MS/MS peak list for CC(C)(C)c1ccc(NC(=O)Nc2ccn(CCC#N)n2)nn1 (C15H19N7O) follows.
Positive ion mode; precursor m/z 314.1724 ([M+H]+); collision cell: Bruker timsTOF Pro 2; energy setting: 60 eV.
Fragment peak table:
Strong: 152.1183	137.0947	122.0716	110.0351 | Medium: 178.0978	163.0745	162.0671	148.0510	136.0869	135.0425	122.0350	109.0638	96.0558	84.0556	82.0397	79.0288
